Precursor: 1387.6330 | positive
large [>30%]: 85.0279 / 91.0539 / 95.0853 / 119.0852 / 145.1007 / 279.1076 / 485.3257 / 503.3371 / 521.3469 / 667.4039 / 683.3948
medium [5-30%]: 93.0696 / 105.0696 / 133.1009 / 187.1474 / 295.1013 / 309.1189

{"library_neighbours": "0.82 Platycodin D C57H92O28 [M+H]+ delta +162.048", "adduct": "[M+H]+", "neutral_mass": "1386.6303", "formula": "C63H102O33", "rdbe": "13", "groups": "ester; alcohol; glycoside", "name": "platycodin D3", "smiles": "CC1OC(OC2C(OC(=O)C34CCC(C)(C)CC3C3=CCC5C6(C)CC(O)C(OC7OC(COC8OC(CO)C(O)C(O)C8O)C(O)C(O)C7O)C(CO)(CO)C6CCC5(C)C3(C)CC4O)OCC(O)C2O)C(O)C(O)C1OC1OCC(O)C(OC2OCC(O)(CO)C2O)C1O", "instrument": "Orbitrap ID-X", "collision_energy": "merged NCE 15/20/60"}
